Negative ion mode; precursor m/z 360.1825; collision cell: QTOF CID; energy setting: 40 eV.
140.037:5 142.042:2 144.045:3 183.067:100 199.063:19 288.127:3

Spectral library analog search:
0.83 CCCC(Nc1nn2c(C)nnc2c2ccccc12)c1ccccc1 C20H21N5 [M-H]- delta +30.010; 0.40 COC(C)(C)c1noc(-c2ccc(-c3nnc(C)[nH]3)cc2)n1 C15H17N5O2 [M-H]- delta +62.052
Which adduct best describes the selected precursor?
[M-H]-
Which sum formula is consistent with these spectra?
C21H23N5O
Candidate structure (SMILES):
C(c1ccccc1)N(CC(C)(C)O)c1nc2ccccc2c2nc(C)nn12
